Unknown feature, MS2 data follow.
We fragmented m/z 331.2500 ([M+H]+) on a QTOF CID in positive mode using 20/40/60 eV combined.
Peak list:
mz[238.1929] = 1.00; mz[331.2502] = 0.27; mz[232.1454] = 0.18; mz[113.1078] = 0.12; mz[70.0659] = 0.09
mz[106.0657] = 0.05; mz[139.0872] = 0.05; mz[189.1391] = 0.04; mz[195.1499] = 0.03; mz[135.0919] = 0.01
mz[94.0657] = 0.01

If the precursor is [M+H]+, then M = 331.2500 - 1.0073 = 330.2427 Da.
A 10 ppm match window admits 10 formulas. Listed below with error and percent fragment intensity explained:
C16H31FN4O2 -1.2 ppm, 82%
C19H30N4O +2.3 ppm, 100%
C17H35N2O2P -2.7 ppm, 82%
Preferred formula C19H30N4O -- +2.3 ppm, RDBE 7, strongest fragment support.
Fragment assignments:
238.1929 C13H24N3O+, loss of C6H7N
232.1454 C13H18N3O+, loss of C6H13N
113.1078 C6H13N2+, loss of C13H18N2O
106.0657 C7H8N+, loss of C12H23N3O
70.0659 C4H8N+, loss of C15H23N3O
Which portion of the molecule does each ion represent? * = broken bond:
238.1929 *CN1CCC(NC(=O)NC2CCCCC2)CC1
232.1454 *C(=O)NC1CCN(CCc2ccncc2)CC1
113.1078 *CN1CCC(N*)CC1
106.0657 *CCc1ccncc1
The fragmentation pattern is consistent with O=C(NC1CCCCC1)NC1CCN(CCc2ccncc2)CC1, formula C19H30N4O.
